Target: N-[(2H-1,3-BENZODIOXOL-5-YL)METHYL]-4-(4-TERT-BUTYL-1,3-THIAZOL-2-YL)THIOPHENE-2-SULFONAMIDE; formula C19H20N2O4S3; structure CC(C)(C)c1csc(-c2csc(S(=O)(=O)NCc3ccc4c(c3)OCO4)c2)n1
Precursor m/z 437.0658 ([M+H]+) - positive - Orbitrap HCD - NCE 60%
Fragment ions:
**s above 30% of base peak** 135.044
**m 5-30%** 222.041, 223.049, 224.057, 303.029
**w below 5%** 79.054, 95.049, 123.044, 166.069, 208.025, 209.033, 240.052
